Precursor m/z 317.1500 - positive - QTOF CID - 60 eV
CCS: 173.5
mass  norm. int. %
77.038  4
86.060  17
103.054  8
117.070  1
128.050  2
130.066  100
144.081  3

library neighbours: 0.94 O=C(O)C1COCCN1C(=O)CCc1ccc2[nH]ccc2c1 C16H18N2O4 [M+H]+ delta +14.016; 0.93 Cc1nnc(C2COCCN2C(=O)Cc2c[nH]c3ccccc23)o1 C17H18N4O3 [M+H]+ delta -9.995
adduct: [M+H]+
neutral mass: 316.1423
formula: C17H20N2O4
diagnostic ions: 77.038 = phenyl
groups: carboxylic acid, amide, benzene ring, indole, morpholine
smiles: O=C(O)CC1COCCN1C(=O)CCc1ccc2[nH]ccc2c1
